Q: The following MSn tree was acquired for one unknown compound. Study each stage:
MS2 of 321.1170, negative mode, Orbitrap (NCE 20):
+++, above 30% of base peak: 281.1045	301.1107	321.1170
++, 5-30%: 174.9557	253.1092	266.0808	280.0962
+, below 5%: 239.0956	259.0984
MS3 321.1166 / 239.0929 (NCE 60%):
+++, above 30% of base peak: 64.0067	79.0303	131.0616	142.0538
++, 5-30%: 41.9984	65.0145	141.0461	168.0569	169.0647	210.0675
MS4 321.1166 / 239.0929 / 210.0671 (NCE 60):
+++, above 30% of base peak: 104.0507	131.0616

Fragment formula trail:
C15H15F2N4O2-, minus C2H4F2O gives C13H11N4O-, minus CH3N gives C12H8N3O-
What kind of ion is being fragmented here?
[M-H]-
State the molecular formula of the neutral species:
C15H16F2N4O2
Write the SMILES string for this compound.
c1(C)ccc(C(=O)Nc2cnn(C)c2C(F)F)cc1NC(C)=O
